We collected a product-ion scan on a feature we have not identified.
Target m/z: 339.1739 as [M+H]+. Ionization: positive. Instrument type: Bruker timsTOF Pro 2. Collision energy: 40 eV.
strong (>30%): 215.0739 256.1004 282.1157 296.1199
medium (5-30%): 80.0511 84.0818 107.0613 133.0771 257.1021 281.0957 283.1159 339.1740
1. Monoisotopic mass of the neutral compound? 338.1655
2. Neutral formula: C18H19FN6
3. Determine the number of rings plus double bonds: 12
4. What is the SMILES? Fc1ccccc1-c1nnc2ccc(N3CCN(C4CC4)CC3)nn12
